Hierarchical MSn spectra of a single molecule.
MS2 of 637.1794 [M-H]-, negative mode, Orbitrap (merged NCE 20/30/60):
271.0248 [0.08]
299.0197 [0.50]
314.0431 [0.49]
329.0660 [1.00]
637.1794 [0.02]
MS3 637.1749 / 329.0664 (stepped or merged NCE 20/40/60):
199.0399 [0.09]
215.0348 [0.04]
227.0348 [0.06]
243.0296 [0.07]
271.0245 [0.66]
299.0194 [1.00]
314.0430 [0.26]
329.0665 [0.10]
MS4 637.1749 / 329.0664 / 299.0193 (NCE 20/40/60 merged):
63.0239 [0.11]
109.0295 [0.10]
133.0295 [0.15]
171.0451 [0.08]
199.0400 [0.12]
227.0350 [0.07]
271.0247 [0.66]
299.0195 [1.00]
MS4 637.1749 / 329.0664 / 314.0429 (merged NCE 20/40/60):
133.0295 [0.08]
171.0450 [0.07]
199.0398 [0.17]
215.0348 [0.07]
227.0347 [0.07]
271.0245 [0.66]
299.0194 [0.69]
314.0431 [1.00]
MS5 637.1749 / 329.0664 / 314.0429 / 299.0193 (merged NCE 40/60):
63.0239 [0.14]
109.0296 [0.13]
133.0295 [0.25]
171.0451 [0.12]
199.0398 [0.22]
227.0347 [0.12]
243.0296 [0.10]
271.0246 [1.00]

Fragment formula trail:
C29H33O16-, minus C12H20O9 gives C17H13O7-, minus C2H6 gives C15H7O7-
C29H33O16-, minus C12H20O9 gives C17H13O7-, minus CH3 gives C16H10O7-, minus CH3 gives C15H7O7-
Q: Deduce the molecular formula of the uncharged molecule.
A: C29H34O16
Q: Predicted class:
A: Phenylpropanoids and polyketides / Flavonoids
Q: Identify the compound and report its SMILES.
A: COc1cc(O)c2c(=O)c(OC3OC(COC4OC(C)C(O)C(O)C4O)C(O)C(O)C3O)c(-c3ccc(OC)c(O)c3)oc2c1
Q: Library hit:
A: Ombuoside
Q: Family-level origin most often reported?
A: Cucurbitaceae
